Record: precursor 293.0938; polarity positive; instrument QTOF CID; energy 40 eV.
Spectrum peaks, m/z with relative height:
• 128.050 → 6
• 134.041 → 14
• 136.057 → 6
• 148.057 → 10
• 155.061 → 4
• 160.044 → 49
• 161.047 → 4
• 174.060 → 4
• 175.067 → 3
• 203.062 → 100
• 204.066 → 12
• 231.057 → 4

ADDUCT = [M+H]+
FRAGMENTS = 231.057 C12H8FN2O2+; 203.062 C11H8FN2O+; 174.060 C10H7FN2+; 160.044 C9H5FN2+
FORMULA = C14H13FN2O4
GROUPS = ester; alcohol; benzene ring; aryl fluoride
SMILES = Cc1cc(=O)c(C(=O)OCCO)nn1-c1ccccc1F
